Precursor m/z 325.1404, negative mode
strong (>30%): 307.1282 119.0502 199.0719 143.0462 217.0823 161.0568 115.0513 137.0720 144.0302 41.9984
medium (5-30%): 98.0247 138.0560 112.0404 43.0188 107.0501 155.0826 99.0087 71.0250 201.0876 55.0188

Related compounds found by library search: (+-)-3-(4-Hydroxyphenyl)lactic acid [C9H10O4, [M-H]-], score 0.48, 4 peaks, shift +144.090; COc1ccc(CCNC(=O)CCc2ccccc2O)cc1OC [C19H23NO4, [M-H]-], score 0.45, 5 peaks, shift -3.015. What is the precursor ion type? [M-H]-. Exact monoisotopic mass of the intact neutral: 326.1478. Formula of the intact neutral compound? C15H22N2O6. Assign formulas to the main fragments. 199.0719 C8H11N2O4-; 143.0462 C5H7N2O3-; 119.0502 C8H7O-. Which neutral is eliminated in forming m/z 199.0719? C7H10O2. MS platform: Orbitrap ID-X, MSn scans merged into one pseudo-MS2. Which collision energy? merged NCE 15/20/40/60.
